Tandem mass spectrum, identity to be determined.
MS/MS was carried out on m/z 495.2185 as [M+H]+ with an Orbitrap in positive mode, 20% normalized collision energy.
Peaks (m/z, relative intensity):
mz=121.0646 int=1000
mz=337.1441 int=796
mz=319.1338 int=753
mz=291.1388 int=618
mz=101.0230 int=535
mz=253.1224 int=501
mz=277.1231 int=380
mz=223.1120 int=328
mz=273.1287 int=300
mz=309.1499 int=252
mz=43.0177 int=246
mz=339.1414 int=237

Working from [M+H]+: M = 495.2185 - 1.0073 = 494.2112 Da.
Searched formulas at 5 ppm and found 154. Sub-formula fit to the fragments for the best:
C13H33F2N10O4PS -0.1 ppm, 100%
C22H31FN6O4S +0.1 ppm, 100%
C20H25F3N10O2 -0.4 ppm, 91%
C15H31N10O7P -0.5 ppm, 100%
C26H32F2O7 -0.8 ppm, 100%
Fragment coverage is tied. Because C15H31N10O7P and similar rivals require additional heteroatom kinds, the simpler C26H32F2O7 is chosen (-0.8 ppm; RDBE 10).
Explaining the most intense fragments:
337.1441 C18H22FO5+, loss of C8H11FO2
319.1338 C18H20FO4+, loss of C8H13FO3
309.1499 C17H22FO4+, loss of C9H11FO3
291.1388 C17H20FO3+, loss of C9H13FO4
277.1231 C16H18FO3+, loss of C10H15FO4
273.1287 C17H18FO2+, loss of C9H15FO5
253.1224 C17H17O2+, loss of C9H16F2O5
121.0646 C8H9O+, loss of C18H24F2O6
101.0230 C4H5O3+, loss of C22H28F2O4
Cleaved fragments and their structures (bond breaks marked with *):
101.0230 *C(=O)COC(C)=O
We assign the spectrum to fluocinonide, formula C26H32F2O7, SMILES CC(=O)OCC(=O)C12OC(C)(C)OC1CC1C3CC(F)C4=CC(=O)C=CC4(C)C3(F)C(O)CC12C.
Compound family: Lipids and lipid-like molecules > Steroids and steroid derivatives > Pregnane steroids
